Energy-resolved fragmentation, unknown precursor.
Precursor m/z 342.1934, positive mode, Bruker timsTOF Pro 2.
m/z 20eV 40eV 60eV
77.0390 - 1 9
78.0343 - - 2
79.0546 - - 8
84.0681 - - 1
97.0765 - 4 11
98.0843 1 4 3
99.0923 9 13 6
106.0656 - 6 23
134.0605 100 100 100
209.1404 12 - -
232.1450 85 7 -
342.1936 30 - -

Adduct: [M+H]+
So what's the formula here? C18H23N5O2
Structural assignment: Cc1cnccc1CC(=O)N1CCN(C)C(c2nc(C3CC3)no2)C1
Identity: 1-[3-(3-cyclopropyl-1,2,4-oxadiazol-5-yl)-4-methylpiperazin-1-yl]-2-(3-methylpyridin-4-yl)ethan-1-one
